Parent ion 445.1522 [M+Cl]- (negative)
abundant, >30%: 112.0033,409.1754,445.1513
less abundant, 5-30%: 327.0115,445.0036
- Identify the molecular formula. C23H26N2O5
- Translate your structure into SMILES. COc1cc(C(=O)Nc2ccc3c(c2)N(C(=O)C2CC2)CCC3)cc(OC)c1OC
- MS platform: Orbitrap ID-X
- Which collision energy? NCE 15
